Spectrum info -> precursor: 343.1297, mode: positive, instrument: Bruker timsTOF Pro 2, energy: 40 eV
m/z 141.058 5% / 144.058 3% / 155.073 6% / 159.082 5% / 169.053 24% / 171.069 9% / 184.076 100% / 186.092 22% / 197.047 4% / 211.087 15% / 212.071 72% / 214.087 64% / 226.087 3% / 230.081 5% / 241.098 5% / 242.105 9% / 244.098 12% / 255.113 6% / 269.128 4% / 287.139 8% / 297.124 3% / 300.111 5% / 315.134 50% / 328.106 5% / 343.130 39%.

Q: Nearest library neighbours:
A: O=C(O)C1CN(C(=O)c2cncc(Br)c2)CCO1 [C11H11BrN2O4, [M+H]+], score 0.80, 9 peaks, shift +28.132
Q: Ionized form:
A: [M+H]+
Q: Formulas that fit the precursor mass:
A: C17H24FO2PS (+1.6 ppm), C18H18N2O5 (+2.5 ppm), C9H23N6O4PS (-4.3 ppm); 74 CHNOPSFCl formulas within 10 ppm
Q: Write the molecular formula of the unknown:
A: C18H18N2O5
Q: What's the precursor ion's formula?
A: C18H19N2O5+
Q: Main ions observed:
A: 315.134 C17H19N2O4+, 214.087 C13H12NO2+, 212.071 C13H10NO2+, 184.076 C12H10NO+, 169.053 C11H7NO+
Q: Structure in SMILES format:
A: COc1ccc(-c2cncc(C(=O)N3CCOC(C(=O)O)C3)c2)cc1
